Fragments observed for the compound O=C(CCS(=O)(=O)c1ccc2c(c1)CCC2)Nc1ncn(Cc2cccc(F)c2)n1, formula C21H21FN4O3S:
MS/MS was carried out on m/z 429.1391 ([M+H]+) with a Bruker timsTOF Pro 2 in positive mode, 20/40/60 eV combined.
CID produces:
S [over 30%]: 109.0456 [C7H6F+], 165.0379, 429.1394 [C21H22FN4O3S+]. M [5 to 30%]: 116.0628, 137.0430, 193.0894, 237.0589 [C12H13O3S+], 247.1000 [C12H12FN4O+]. W [up to 5%]: 115.0552, 229.0889.
Collision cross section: 210.3
